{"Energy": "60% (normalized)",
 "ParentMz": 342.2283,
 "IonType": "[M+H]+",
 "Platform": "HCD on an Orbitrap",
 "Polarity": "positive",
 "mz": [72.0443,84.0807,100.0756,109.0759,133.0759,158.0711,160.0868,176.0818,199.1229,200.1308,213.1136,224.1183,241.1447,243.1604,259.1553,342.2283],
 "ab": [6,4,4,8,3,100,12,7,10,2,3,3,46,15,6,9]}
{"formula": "C19H27N5O", "name": "N,N-DIETHYL-5,7-DIMETHYL-4-(PIPERIDIN-1-YL)PYRIDO[2,3-D]PYRIMIDINE-2-CARBOXAMIDE", "smiles": "CCN(CC)C(=O)c1nc(N2CCCCC2)c2c(C)cc(C)nc2n1"}
